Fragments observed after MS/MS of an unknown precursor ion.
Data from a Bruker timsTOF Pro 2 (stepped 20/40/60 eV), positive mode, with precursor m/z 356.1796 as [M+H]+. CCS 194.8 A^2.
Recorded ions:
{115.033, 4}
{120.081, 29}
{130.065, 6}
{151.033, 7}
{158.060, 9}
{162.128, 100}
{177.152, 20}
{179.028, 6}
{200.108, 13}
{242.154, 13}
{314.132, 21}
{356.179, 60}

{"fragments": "314.132 C17H20N3OS+, 179.028 C8H7N2OS+, 177.152 C12H19N+, 162.128 C11H16N+, 151.033 C7H7N2S+, 130.065 C9H8N+", "formula": "C20H25N3OS", "groups": "aniline nitrogen; benzene ring; thiazole; pyrimidine", "smiles": "Cc1csc2nc(CNc3ccc(C(C)C)cc3C(C)C)cc(=O)n12"}
